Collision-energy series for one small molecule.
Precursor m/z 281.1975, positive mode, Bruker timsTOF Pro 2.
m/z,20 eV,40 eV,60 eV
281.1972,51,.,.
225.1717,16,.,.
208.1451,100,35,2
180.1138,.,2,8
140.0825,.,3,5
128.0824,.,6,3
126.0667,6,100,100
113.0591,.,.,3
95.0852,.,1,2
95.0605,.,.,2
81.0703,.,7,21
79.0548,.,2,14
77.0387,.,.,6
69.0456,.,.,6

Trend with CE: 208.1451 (C11H18N3O+) dominant early, 126.0667 (C5H8N3O+) dominant late.
Question: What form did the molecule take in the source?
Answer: [M+H]+
Question: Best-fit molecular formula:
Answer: C14H24N4O2
Question: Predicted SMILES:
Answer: CCC(=O)NC1CCCCC1Cc1nn(C)c(=O)n1C
